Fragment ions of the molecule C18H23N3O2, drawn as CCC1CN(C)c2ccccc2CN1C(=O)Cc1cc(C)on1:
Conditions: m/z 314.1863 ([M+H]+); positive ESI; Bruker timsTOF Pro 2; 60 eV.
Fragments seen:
Major: 123.056,144.081,158.097. Moderate: 91.055,96.045,118.065,131.073,132.081.
CCS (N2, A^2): 171.2
